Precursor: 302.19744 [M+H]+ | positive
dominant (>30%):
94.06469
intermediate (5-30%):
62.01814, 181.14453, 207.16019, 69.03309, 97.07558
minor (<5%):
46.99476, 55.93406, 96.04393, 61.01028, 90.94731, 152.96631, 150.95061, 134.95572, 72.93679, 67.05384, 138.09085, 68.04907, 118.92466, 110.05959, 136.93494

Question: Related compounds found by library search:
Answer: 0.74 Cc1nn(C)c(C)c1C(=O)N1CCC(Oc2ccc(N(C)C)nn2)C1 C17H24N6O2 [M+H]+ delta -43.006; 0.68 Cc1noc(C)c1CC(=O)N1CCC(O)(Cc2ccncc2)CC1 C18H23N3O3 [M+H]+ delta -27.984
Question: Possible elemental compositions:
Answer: C16H23N5O (-0.3 ppm), C16H31NS2 (+1.2 ppm), C15H27NO5 (+4.1 ppm); 6 CHNOPSFCl formulas within 5 ppm
Question: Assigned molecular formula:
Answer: C16H23N5O
Question: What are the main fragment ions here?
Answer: 207.16019 C11H19N4+, 181.14453 C9H17N4+, 94.06469 C6H8N+
Question: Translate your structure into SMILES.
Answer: CC(C(=O)Nc1n[nH]c(CCC2CCCC2)n1)n1cccc1
Question: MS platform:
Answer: Orbitrap ID-X
Question: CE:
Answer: NCE 60%
